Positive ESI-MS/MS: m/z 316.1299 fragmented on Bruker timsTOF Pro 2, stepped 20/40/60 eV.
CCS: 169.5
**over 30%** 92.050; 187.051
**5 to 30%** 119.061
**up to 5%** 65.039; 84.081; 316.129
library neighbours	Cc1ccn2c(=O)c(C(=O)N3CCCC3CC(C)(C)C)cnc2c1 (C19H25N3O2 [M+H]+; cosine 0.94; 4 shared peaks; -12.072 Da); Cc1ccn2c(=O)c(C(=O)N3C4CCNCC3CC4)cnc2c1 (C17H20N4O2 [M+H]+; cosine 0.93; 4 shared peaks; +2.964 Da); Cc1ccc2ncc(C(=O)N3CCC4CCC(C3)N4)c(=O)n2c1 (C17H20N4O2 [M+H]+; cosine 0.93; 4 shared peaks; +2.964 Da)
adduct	[M+H]+
formula	C16H17N3O4
smiles	Cc1ccn2c(=O)c(C(=O)N3CCCCC3C(=O)O)cnc2c1
